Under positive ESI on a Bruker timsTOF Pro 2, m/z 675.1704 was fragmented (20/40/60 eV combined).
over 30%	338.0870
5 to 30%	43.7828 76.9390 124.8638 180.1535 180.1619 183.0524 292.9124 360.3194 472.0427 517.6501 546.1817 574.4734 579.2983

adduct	[2M+H]+
formula	C16H19NO3S2
precursor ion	C32H39N2O6S4+
smiles	CS(=O)(=O)C1CCCN(C(=O)c2cc3ccccc3s2)CC1
